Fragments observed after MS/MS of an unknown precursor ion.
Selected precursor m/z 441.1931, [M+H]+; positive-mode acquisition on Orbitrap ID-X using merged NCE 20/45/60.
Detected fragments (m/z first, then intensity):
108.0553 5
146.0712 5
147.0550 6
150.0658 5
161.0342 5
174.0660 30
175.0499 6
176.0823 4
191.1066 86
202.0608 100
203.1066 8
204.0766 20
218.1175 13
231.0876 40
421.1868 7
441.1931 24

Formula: C23H25FN4O4
Groups: amide; methoxy; benzene ring; pyridine; piperidine; pyrazole
Smiles: COc1cc(OC)cc(C2(F)CCN(C(=O)c3ccc(=O)n(-c4cnn(C)c4)c3)CC2)c1
